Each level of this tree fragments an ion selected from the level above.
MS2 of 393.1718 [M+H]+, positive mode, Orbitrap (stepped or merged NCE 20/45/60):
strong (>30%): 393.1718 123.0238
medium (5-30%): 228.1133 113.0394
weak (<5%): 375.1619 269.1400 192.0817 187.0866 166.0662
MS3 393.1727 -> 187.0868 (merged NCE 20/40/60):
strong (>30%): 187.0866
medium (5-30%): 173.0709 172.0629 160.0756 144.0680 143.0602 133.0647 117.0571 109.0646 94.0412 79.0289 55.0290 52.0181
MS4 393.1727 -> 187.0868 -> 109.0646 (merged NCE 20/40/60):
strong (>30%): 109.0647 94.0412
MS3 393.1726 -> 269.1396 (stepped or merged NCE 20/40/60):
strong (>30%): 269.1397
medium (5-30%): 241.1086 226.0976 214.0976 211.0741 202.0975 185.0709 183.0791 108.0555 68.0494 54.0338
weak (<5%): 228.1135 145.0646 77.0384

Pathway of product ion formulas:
C22H22FN4O2+ -(C11H11FN2O)-> C11H11N2O+ -(C4H2N2)-> C7H9O+
C22H22FN4O2+ -(C7H5FO)-> C15H17N4O+
1. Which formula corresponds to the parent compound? C22H21FN4O2
2. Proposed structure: COc1ccc(-c2ccc(N3CCN(C(=O)c4cccc(F)c4)CC3)nn2)cc1
